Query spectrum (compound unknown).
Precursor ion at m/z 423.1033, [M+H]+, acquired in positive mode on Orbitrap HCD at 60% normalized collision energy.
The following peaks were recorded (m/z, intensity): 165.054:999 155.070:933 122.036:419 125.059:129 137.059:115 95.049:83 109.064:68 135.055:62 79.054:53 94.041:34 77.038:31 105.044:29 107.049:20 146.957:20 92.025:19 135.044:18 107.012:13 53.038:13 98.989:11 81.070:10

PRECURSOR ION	C19H23N2O5S2+
FRAGMENTS	165.054 C9H9O3+; 137.059 C8H9O2+; 125.059 C7H9O2+; 122.036 C7H6O2+; 95.049 C6H7O+
DIAGNOSTIC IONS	77.038 = phenyl
FORMULA	C19H22N2O5S2
SMILES	COc1cc(OC)cc(C(=O)N2CC3CC2CC3NS(=O)(=O)c2cccs2)c1
